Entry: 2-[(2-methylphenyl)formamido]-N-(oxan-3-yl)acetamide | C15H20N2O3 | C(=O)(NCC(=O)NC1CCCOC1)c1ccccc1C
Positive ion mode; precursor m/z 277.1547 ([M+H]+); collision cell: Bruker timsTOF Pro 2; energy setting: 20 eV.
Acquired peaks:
idx,ProductMz,relative abundance
1,119.0495,100
2,102.0914,29
3,176.0712,14
4,277.1538,8
5,85.0654,5
6,91.0547,4
7,148.0754,3
8,259.1450,3
